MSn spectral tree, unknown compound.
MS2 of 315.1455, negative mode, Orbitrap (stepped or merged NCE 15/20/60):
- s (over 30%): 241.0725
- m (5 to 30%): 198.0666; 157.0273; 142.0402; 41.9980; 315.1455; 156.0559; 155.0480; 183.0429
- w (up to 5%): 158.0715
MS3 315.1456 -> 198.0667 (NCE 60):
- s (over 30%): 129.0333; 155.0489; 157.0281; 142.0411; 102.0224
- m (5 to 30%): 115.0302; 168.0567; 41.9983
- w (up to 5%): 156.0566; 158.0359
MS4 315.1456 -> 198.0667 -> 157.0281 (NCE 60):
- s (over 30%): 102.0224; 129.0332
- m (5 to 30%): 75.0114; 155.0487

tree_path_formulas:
C16H19N4O3- -(C5H11NO2)-> C11H8N3O- -(C3H5)-> C8H3N3O-
{"adduct": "[M-H]-", "formula": "C16H20N4O3", "smiles": "CC1Nc2cc(C#N)ccc2NC(=O)C1NC(=O)OC(C)(C)C"}
